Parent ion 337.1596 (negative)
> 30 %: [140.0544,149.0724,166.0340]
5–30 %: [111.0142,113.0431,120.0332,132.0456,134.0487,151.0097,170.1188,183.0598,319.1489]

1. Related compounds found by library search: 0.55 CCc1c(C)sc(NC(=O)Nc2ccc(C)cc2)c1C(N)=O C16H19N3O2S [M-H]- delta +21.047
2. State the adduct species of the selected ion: [M-H]-
3. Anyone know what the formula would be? C17H26N2O3S
4. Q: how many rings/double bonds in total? 6
5. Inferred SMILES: c1(CC)sc(NC(=O)CCCC2CCOCC2)c(C(N)=O)c1C
6. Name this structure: 5-ethyl-4-methyl-2-[4-(oxan-4-yl)butanamido]thiophene-3-carboxamide
7. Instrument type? Bruker timsTOF Pro 2
8. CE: 40 eV
9. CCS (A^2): 183.0
